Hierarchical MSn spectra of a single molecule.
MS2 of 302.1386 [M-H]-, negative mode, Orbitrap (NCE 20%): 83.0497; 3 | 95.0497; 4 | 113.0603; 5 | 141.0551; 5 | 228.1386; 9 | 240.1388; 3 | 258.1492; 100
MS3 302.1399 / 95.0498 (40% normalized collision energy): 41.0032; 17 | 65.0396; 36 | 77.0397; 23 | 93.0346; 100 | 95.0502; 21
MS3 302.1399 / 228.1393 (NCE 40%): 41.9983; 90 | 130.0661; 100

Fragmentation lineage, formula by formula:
C17H20NO4-, minus C11H13NO3 gives C6H7O-
C17H20NO4-, minus C2H2O3 gives C15H18NO-
- Which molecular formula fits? C17H21NO4
- Annotation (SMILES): O=C(O)C1c2ccccc2CCN1C(=O)CCC1CCCO1
